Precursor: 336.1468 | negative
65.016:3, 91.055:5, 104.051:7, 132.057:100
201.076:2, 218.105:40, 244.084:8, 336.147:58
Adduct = [M-H]-
Formula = C18H19N5O2
Fragments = 244.084 C11H10N5O2-; 218.105 C10H12N5O-; 132.057 C7H6N3-; 104.051 C7H6N-; 91.055 C7H7-; 65.016 C3HN2-
Neutral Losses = C7H8 (toluene) to 244.084
Smiles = Cc1ccn2ncc(C(=O)NCCNC(=O)Cc3ccccc3)c2n1
Instrument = Bruker timsTOF Pro 2
Collision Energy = 20/40/60 eV combined
Ccs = 179.9
